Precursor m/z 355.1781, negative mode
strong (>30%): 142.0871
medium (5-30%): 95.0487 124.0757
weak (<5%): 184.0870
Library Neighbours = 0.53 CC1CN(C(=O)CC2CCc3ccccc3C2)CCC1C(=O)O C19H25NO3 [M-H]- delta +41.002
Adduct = [M-H]-
Formula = C19H24N4O3
Fragments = 142.0871 C7H12NO2-, 124.0757 C7H10NO-, 95.0487 C6H7O-
Smiles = Cc1cc(NC(=O)NC2CCC(C(=O)O)CC2)n(Cc2ccccc2)n1
Name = 4-{[(1-benzyl-3-methyl-1H-pyrazol-5-yl)carbamoyl]amino}cyclohexane-1-carboxylic acid
Instrument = Bruker timsTOF Pro 2
Collision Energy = 60 eV
Ccs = 198.3
